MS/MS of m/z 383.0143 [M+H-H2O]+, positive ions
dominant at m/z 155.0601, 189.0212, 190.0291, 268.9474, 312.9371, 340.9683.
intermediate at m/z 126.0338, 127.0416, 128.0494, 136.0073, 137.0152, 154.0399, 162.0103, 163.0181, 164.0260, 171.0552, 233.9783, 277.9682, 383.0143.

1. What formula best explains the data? C16H18BrClN2O3
2. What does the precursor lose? C3H6 (propene) to 340.9683
3. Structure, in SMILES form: CCOC(=O)c1nc(Br)n(C(C)C)c1C(O)c1ccc(Cl)cc1
4. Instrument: Orbitrap ID-X, MSn scans merged into one pseudo-MS2
5. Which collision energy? NCE 20/30/40/60 merged
